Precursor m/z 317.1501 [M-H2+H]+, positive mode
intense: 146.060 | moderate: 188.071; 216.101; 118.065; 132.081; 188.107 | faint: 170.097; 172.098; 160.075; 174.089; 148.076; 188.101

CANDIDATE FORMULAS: C17H28ClFS (+0.1 ppm), C17H22N2O4 (+1.6 ppm), C14H26ClF3O2 (+3.6 ppm), C15H27FN2S2 (-4.7 ppm), C17H22F4O (-6.9 ppm); 33 CHNOPSFCl formulas within 10 ppm
FORMULA: C17H22N2O4
FRAGMENTS: 216.101 C13H14NO2+, 188.071 C11H10NO2+, 146.060 C9H8NO+, 132.081 C9H10N+, 118.065 C8H8N+
SMILES: C1CC(=O)N(CCCC(=O)N(C)CCC(=O)O)c2ccccc21
INSTRUMENT: Bruker timsTOF Pro 2
COLLISION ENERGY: 40 eV
CCS: 175.2
